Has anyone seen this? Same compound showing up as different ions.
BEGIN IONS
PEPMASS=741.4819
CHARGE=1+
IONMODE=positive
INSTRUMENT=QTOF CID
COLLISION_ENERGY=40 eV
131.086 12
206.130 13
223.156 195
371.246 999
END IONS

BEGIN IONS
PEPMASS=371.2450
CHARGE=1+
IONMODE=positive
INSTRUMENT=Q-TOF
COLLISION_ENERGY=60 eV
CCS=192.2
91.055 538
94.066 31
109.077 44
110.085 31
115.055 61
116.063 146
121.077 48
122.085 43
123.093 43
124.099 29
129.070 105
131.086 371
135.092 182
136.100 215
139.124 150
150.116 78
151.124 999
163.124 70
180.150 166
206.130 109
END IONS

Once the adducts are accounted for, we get 370.2373 from 741.4819 as [2M+H]+; 370.2377 from 371.2450 as [M+H]+.
formula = C21H30N4O2
fragments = from the [M+H]+ precursor, 151.124 C9H15N2+; 136.100 C8H12N2+; 135.092 C8H11N2+; 131.086 C10H11+; 91.055 C7H7+
smiles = CC(C)c1nc2c(n1C)CCN(C(=O)NC(CCCO)c1ccccc1)C2
